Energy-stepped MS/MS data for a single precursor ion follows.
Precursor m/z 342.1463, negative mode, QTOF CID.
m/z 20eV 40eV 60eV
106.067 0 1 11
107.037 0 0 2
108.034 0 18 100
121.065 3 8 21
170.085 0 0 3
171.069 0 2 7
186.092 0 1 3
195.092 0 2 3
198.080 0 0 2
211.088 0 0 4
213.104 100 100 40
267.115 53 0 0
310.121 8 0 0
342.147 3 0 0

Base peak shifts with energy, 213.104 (C13H13N2O-) first, then 108.034 (C5H4N2O-) at the top of the ramp.
{"adduct": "[M-H]-", "fragments": "267.115 C16H15N2O2-; 213.104 C13H13N2O-; 121.065 C8H9O-; 108.034 C5H4N2O-", "formula": "C18H21N3O4", "smiles": "COC(=O)NCCC(=O)Nc1cccnc1Oc1cccc(C)c1C", "name": "methyl N-(2-{[2-(2,3-dimethylphenoxy)pyridin-3-yl]carbamoyl}ethyl)carbamate"}
